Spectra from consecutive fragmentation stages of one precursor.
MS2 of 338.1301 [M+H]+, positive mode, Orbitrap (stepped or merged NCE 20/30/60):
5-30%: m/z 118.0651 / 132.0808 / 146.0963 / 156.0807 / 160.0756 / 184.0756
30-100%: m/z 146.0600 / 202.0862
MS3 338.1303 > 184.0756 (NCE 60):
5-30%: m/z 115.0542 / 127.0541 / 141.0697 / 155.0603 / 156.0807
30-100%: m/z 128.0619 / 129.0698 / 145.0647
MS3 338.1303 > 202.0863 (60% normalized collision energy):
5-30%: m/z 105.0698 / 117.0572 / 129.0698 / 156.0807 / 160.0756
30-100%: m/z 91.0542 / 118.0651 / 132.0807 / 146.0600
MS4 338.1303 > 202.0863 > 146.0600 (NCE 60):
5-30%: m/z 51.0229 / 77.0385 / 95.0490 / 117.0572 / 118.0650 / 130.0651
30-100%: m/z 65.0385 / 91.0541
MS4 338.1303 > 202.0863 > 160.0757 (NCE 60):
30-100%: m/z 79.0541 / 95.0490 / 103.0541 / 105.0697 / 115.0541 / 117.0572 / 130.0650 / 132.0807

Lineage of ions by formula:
C19H17FN3O2+ -(C7H7FN2O)-> C12H10NO+
{"formula": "C19H16FN3O2", "smiles": "O=C1Cc2cc(CCCc3nc(-c4ccc(F)cc4)no3)ccc2N1"}
